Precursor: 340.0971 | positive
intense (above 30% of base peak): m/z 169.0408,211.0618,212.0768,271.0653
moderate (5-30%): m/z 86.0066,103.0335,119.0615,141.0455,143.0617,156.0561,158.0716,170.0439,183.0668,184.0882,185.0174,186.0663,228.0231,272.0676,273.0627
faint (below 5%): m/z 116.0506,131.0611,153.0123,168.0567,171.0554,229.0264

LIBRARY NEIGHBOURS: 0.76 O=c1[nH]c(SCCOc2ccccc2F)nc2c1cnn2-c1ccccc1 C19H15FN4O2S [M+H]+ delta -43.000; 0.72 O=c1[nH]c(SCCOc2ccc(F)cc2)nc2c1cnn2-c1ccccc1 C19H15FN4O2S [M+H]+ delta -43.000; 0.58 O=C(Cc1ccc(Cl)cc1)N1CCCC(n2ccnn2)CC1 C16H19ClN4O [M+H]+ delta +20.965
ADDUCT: [M+H]+
FORMULA: C15H13N7OS
FRAGMENTS: 271.0653 C13H11N4OS+; 228.0231 C11H6N3OS+; 211.0618 C11H7N4O+; 183.0668 C10H7N4+
RDBE: 13
GROUPS: thioether; benzene ring; pyrazole; pyrimidine
SMILES: O=c1[nH]c(SCCn2cncn2)nc2c1cnn2-c1ccccc1
NAME: 1-phenyl-6-{[2-(1H-1,2,4-triazol-1-yl)ethyl]sulfanyl}-1H,4H,5H-pyrazolo[3,4-d]pyrimidin-4-one
INSTRUMENT: Bruker timsTOF Pro 2
COLLISION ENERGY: 40 eV
CCS: 172.6
